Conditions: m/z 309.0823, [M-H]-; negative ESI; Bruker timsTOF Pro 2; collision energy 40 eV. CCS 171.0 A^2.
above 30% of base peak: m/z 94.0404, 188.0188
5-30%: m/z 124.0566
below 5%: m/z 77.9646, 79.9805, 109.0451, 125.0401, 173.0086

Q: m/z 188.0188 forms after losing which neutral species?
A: C6H7N3
Q: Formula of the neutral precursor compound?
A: C13H15FN4O2S
Q: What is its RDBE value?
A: 8
Q: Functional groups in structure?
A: sulfonamide; benzene ring; pyrimidine; aryl fluoride
Q: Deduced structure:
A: Cc1cc(S(=O)(=O)NCCNc2ncccn2)ccc1F
